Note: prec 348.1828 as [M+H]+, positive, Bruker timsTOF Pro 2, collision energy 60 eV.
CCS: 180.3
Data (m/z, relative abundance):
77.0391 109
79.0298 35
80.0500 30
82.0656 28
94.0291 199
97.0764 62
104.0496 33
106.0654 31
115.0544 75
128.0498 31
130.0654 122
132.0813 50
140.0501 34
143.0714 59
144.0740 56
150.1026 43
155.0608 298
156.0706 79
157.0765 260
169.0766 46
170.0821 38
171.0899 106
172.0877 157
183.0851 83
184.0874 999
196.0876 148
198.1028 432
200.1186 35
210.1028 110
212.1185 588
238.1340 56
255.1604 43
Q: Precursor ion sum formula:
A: C20H22N5O+
Q: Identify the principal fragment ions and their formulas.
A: 212.1185 C13H14N3+, 198.1028 C12H12N3+, 184.0874 C11H10N3+
Q: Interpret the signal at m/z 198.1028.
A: C12H12N3+
Q: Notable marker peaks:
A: 77.0391 = phenyl
Q: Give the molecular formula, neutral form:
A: C20H21N5O
Q: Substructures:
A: amide, benzene ring
Q: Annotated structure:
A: O=C(c1ccc[nH]1)N1CCCN(c2ccc(-c3ccccc3)nn2)CC1
